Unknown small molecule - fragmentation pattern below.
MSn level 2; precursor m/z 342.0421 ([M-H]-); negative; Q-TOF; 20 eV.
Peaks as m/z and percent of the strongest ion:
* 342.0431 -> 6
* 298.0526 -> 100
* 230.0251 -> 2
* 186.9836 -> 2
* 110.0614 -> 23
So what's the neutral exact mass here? 343.0490
State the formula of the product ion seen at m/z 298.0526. C13H14Cl2N3O-
Losses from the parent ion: CO2 (carbon dioxide) to 298.0526
State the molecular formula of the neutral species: C14H15Cl2N3O3
Which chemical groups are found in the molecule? carboxylic acid; amide; pyridine; piperazine; aryl chloride
Give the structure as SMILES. O=C(O)C1(C(=O)N2CCN(c3ncc(Cl)cc3Cl)CC2)CC1
